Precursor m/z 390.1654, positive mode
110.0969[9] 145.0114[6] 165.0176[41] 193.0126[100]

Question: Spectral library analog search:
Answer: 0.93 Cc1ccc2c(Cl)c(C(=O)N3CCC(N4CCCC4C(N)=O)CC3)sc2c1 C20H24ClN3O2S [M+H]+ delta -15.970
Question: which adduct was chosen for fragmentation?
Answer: [M+H]+
Question: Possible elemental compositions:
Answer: C15H27F3NO5P (+0.6 ppm), C20H24FN3O2S (+2.0 ppm), C16H33Cl2NO3S (+5.9 ppm); 104 CHNOPSFCl formulas within 10 ppm
Question: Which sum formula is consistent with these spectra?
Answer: C20H24FN3O2S
Question: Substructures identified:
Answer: amide; tertiary amine; benzene ring; piperidine; pyrrolidine; thiophene; aryl fluoride
Question: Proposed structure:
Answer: Cc1c(C(=O)N2CCC(N3CCCC3C(N)=O)CC2)sc2cccc(F)c12
Question: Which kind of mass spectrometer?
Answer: Bruker timsTOF Pro 2
Question: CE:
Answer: 60 eV
Question: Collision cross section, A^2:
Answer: 197.7
